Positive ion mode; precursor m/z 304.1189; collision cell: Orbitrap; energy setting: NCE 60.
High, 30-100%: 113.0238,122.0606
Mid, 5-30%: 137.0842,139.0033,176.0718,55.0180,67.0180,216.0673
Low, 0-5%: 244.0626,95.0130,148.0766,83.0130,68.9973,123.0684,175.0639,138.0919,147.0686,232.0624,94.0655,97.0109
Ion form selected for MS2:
[M+H]+
Neutral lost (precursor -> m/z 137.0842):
C8H7O4
Empirical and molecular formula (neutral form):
C16H17NO5
SMILES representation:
CCOc1coc(C(=O)Nc2cc(C)ccc2OC)cc1=O
